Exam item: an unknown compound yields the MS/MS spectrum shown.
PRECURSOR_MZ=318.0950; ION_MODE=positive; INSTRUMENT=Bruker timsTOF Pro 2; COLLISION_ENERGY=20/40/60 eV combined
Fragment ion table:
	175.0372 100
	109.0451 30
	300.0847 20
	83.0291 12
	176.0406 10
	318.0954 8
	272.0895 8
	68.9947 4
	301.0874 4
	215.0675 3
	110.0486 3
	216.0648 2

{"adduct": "[M+H]+", "neutral_mass": "317.0875", "formula": "C14H14F3NO4", "groups": "carboxylic acid; amide; benzene ring; trifluoromethyl", "smiles": "CN(Cc1cccc(OC(F)(F)F)c1)C(=O)C1CC1C(=O)O"}
